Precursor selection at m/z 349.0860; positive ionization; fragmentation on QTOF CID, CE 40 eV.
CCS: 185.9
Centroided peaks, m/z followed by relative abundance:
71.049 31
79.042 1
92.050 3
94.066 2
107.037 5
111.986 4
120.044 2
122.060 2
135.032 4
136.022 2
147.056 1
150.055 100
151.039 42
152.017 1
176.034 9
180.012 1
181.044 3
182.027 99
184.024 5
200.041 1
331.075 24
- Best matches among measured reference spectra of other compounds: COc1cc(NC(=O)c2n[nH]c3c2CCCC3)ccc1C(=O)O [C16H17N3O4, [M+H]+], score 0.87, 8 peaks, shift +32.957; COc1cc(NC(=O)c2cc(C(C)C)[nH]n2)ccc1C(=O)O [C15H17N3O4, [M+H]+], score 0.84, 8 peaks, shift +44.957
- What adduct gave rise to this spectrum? [M+H]+
- Possible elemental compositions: C16H16N2O5S (+2.1 ppm), C12H20F3O4PS (+4.4 ppm), C11H20ClF2N2O4P (-8.6 ppm), C13H12N6O6 (-8.9 ppm); 113 CHNOPSFCl formulas within 10 ppm
- From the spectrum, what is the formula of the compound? C16H16N2O5S
- Formula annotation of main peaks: 331.075 C16H15N2O4S+; 182.027 C8H8NO2S+; 151.039 C8H7O3+; 150.055 C8H8NO2+; 71.049 C4H7O+
- Rings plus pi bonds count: 10
- Substructure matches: carboxylic acid; amide; methoxy; benzene ring; thiazole
- Translate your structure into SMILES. COc1cc(NC(=O)c2csc(C3CCCO3)n2)ccc1C(=O)O
